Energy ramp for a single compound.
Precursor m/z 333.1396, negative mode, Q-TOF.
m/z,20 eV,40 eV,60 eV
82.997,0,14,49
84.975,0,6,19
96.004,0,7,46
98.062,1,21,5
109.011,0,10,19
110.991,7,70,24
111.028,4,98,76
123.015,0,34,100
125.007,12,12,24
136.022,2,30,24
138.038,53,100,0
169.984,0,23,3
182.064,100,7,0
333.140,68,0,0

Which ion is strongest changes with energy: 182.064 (C9H12NOS-) at the low end, 123.015 (C6H5NS-) at the high end.
1. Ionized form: [M-H]-
2. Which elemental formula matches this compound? C16H22N4O2S
3. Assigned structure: CC1CN(C(=O)Nc2cnn(C(C)C)c2)CC(c2ccsc2)O1
